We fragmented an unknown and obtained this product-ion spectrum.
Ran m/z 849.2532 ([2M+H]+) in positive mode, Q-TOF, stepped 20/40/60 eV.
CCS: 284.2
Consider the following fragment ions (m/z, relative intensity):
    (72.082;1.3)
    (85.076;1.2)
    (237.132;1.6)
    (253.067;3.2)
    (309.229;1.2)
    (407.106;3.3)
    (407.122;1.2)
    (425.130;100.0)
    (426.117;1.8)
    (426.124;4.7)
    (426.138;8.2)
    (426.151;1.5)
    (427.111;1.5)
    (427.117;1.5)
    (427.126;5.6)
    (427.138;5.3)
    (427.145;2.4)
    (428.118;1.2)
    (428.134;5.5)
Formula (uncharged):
C18H24N4O4S2
Name:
4-{[4-(1-hydroxybutan-2-yl)piperazin-1-yl]sulfonyl}-N-(1,3-thiazol-2-yl)benzamide
Translate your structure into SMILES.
CCC(CO)N1CCN(S(=O)(=O)c2ccc(C(=O)Nc3nccs3)cc2)CC1
